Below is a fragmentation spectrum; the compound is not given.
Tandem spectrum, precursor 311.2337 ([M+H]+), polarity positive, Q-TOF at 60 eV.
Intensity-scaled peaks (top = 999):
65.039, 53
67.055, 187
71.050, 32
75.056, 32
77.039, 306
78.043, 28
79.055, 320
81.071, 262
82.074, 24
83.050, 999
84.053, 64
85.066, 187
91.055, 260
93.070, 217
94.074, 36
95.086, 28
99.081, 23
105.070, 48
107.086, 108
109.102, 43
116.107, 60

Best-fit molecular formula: C17H30N2O3
SMILES: C1(NC(=O)N(C)C2CCOCC2)CCOC2(CCCCC2)C1
